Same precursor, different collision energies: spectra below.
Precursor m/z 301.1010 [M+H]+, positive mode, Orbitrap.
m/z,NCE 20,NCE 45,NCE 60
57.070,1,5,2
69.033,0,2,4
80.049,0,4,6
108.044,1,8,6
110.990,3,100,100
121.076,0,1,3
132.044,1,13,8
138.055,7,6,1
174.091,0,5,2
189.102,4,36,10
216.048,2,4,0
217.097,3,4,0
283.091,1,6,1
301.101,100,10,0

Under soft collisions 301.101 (C16H17N2O2S+) leads; under hard collisions 110.990 (C5H3OS+) leads.
1. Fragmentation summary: 189.102 C11H13N2O+, 132.044 C8H6NO+, 110.990 C5H3OS+
2. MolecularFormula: C16H16N2O2S
3. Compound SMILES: Cc1cc(NC(=O)c2ccsc2)ccc1N1CCCC1=O
